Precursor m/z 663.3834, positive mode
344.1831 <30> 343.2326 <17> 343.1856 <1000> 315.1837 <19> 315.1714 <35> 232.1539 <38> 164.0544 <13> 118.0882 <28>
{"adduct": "[2M+Na]+", "formula": "C15H24N6O2", "precursor_ion": "C30H48N12NaO4+", "smiles": "C1CCCC(CC(=O)N2CCN(C(=O)Cn3cnnn3)CC2)C1", "instrument": "Bruker timsTOF Pro 2", "collision_energy": "stepped 20/40/60 eV", "ccs": "248.5"}
